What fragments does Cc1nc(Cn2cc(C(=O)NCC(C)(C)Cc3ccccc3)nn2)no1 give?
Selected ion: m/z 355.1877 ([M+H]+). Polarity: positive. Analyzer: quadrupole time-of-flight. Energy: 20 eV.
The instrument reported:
strong (>30%): 164.0461 164.1438 [C11H18N+] 243.1498 285.1714 327.1823
medium (5-30%): 91.0554 [C7H7+] 105.0705 139.0627 [C5H7N4O+] 166.0616 257.1767 299.1868 355.1883 [C18H23N6O2+]
CCS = 182.1
